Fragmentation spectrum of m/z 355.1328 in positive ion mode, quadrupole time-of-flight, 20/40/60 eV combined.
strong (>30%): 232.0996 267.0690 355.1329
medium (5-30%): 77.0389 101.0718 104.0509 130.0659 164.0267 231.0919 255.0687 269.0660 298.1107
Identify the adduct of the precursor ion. [M+H]+
Monoisotopic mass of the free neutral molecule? 354.1247
Candidate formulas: C13H24Cl2F4N2 (+0.7 ppm), C19H19ClN4O (+2.2 ppm), C14H24F2N2O2S2 (+2.3 ppm), C12H21F2N4O4P (-3.7 ppm), C9H22F4N6S2 (-8.0 ppm); 91 CHNOPSFCl formulas within 10 ppm
What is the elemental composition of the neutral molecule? C19H19ClN4O
Deduce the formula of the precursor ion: C19H20ClN4O+
Assigned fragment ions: 298.1107 C17H17ClN3+; 267.0690 C16H12ClN2+; 255.0687 C15H12ClN2+; 232.0996 C16H12N2+; 231.0919 C16H11N2+
Substructures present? urea, benzene ring, pyrazole, aryl chloride
Proposed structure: CNC(=O)N(C)Cc1cn(-c2ccccc2)nc1-c1ccc(Cl)cc1
